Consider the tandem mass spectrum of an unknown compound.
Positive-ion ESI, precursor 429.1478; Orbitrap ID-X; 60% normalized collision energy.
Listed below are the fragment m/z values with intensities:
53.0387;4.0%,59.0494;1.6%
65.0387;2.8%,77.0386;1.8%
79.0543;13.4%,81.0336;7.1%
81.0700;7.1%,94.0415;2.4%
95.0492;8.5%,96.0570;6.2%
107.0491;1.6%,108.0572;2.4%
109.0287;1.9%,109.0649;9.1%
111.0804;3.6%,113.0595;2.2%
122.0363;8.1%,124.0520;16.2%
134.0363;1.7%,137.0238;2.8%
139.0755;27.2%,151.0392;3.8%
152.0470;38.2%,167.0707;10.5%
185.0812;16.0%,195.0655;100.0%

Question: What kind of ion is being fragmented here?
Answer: [M+H]+
Question: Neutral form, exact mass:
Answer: 428.1406
Question: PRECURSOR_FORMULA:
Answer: C22H25N2O5S+
Question: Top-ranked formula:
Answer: C22H24N2O5S
Question: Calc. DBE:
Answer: 12
Question: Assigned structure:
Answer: COCCN(C(=O)c1cc(OC)c(OC)c(OC)c1)c1nc(-c2ccccc2)cs1
Question: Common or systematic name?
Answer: Eact
